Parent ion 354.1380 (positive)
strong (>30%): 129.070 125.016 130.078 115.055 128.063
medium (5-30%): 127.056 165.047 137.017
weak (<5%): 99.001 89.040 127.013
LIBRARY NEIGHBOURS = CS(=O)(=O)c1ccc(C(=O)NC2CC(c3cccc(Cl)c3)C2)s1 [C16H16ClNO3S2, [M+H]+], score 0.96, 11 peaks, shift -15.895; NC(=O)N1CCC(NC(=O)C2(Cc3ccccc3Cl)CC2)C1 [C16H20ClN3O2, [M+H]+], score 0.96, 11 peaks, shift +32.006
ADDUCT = [M+H]+
CANDIDATE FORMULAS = C20H20ClN3O (+3.5 ppm), C8H22F3N7OS2 (+7.9 ppm), C9H22ClF2N5O5 (+8.4 ppm), C20H17F2N3O (-9.2 ppm), C14H25Cl2N3O3 (+9.7 ppm); 65 CHNOPSFCl formulas within 10 ppm
FORMULA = C20H20ClN3O
NAME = 2-({[(4-chlorophenyl)(cyclopropyl)methyl]amino}methyl)-9-methyl-4H-pyrido[1,2-a]pyrimidin-4-one
SMILES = Cc1cccn2c(=O)cc(CNC(c3ccc(Cl)cc3)C3CC3)nc12
INSTRUMENT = Bruker timsTOF Pro 2
COLLISION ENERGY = 60 eV
CCS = 176.9
